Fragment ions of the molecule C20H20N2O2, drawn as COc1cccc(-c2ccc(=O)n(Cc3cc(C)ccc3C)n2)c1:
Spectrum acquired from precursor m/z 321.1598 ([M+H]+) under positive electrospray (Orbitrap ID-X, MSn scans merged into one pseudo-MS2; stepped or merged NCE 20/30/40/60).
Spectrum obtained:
41.0386 23
51.0229 47
53.0385 33
65.0385 182 C5H5+
77.0385 123 C6H5+
78.0463 81 C6H6+
79.0541 61 C6H7+
91.0541 452 C7H7+
95.0490 86 C6H7O+
103.0541 72 C8H7+
104.0619 103 C8H8+
105.0446 30
115.0541 38
117.0697 55 C9H9+
119.0853 999 C9H11+
203.0814 23 C11H11N2O2+
215.0815 46 C12H11N2O2+
321.1595 85 C20H21N2O2+
